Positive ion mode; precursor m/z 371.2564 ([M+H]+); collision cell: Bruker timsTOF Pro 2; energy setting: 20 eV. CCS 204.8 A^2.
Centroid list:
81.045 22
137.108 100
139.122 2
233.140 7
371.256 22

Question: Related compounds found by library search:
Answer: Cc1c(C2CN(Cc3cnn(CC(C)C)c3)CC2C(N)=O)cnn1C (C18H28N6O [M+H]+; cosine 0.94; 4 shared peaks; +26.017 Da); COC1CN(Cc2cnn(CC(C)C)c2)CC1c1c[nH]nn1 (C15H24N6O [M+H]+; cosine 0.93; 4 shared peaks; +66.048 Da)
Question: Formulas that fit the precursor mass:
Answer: C12H32ClFN10 (+2.0 ppm), C20H30N6O (+2.7 ppm), C25H32F2 (+5.2 ppm), C16H36ClFN4O2 (-5.3 ppm), C14H35ClN6O3 (+8.7 ppm); 26 CHNOPSFCl formulas within 10 ppm
Question: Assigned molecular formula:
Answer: C20H30N6O
Question: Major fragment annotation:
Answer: 233.140 C12H17N4O+; 137.108 C8H13N2+; 81.045 C4H5N2+
Question: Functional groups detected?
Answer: amide; tertiary amine; piperazine; pyrazole
Question: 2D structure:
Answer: CC(C)(C)n1cc(CN2CCN(C(=O)c3[nH]nc4c3CCCC4)CC2)cn1
